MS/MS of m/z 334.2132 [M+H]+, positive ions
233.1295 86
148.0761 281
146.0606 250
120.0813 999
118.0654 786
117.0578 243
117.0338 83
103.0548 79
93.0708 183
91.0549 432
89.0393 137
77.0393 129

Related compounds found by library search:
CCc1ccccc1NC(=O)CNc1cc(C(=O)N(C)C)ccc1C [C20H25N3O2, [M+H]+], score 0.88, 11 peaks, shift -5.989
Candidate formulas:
C18H27N3O3 (+2.0 ppm), C16H24FN7 (-5.4 ppm), C13H27F4N3O2 (+6.0 ppm); 17 CHNOPSFCl formulas within 10 ppm
Give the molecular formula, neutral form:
C18H27N3O3
Can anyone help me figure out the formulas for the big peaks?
148.0761 C9H10NO+, 146.0606 C9H8NO+, 120.0813 C8H10N+, 118.0654 C8H8N+, 91.0549 C7H7+
Equivalents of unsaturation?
7
Candidate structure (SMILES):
CCN(CC)C(=O)CNc1cc(C(=O)N2CCOCC2)ccc1C
Which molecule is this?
N,N-diethyl-2-{[2-methyl-5-(morpholine-4-carbonyl)phenyl]amino}acetamide
Instrument:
Bruker timsTOF Pro 2
Collision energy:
60 eV
Collision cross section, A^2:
180.5
